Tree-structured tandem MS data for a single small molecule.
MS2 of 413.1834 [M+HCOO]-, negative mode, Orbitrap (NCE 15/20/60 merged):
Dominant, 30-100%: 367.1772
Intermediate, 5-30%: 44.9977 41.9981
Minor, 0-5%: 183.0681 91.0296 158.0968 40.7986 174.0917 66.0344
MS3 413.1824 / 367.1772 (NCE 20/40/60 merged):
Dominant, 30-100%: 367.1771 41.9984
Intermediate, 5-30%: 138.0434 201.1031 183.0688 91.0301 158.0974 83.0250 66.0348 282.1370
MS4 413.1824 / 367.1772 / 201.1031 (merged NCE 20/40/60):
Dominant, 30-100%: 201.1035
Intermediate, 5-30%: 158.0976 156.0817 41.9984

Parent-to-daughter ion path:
C21H25N4O5-, minus CH2O2 gives C20H23N4O3-, minus C8H10N2O2 gives C12H13N2O-
{"formula": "C20H24N4O3", "smiles": "CCc1cccc2c(CC(=O)N3CC(OC)CC3c3nnc(C)o3)c[nH]c12"}
